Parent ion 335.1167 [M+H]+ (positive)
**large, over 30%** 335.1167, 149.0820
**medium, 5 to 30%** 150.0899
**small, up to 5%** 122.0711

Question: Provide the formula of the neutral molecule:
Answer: C15H18N4O3S
Question: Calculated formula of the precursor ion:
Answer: C15H19N4O3S+
Question: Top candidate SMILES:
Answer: C(CNS(=O)(=O)c1ccccc1OCC)n1ccn2nccc12
Question: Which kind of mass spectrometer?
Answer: Orbitrap ID-X
Question: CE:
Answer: NCE 20%
